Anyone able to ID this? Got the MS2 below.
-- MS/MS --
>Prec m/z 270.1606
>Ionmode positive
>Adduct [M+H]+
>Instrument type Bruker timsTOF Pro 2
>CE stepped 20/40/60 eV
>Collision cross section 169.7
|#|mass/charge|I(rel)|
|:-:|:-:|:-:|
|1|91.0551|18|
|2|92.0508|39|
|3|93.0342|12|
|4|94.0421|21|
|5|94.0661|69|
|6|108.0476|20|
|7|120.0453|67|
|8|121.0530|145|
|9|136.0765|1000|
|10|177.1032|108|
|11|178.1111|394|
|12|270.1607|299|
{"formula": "C16H19N3O", "smiles": "c1ncccc1CN1CCN(c2ccc(O)cc2)CC1"}
